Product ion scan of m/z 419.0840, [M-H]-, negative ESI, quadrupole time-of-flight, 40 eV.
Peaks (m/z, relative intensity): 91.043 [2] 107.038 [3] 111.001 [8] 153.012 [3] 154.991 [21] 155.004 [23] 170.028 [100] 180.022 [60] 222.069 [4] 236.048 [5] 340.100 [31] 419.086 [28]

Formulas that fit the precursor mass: C20H21ClN2O4S (+0.5 ppm), C21H13F5N2O2 (+3.7 ppm), C18H20ClF3N2O2S (+6.3 ppm); 268 CHNOPSFCl formulas within 10 ppm
Which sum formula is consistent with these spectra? C20H21ClN2O4S
Structure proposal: O=S(C)(=O)c1ccc(NC(=O)C2CCCN(C(=O)c3ccc(Cl)cc3)C2)cc1
